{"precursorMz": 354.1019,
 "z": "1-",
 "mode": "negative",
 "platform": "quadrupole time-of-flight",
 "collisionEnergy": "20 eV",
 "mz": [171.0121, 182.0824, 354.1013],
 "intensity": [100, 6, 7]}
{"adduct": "[M-H]-", "neutral_mass": "355.1090", "candidate_formulas": "C10H20F3NO9 (+0.5 ppm), C16H21NO6S (+0.6 ppm), C11H21F4NO5S (+4.3 ppm), C25H13N3 (-5.0 ppm), C11H19ClFN5O5 (+9.3 ppm); 83 CHNOPSFCl formulas within 10 ppm", "formula": "C16H21NO6S", "fragments": "182.0824 C9H12NO3-, 171.0121 C7H7O3S-", "smiles": "COc1ccc(S(=O)(=O)CC(C)C(=O)N2CCCC2C(=O)O)cc1"}
